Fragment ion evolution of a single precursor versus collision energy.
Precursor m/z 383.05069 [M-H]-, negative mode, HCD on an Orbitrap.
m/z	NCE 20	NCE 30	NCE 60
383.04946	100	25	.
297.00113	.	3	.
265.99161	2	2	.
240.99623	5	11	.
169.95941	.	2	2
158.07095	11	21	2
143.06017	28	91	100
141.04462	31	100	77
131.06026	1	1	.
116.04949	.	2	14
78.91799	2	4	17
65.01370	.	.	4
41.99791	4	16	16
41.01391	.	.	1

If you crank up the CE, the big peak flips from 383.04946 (C18H16BrN4O-) to 143.06017 (C9H7N2-).
Q: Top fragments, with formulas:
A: 240.99623 C9H10BrN2O-; 158.07095 C9H8N3-; 143.06017 C9H7N2-; 141.04462 C9H5N2-; 116.04949 C8H6N-; 78.91799 Br-; 41.99791 CNO-
Q: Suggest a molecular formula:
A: C18H17BrN4O
Q: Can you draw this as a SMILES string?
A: CC(Nc1ccc(Br)cc1)C(=O)NN=Cc1c[nH]c2ccccc12
Q: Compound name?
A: 2-(4-bromoanilino)-N'-(1H-indol-3-ylmethylene)propanohydrazide
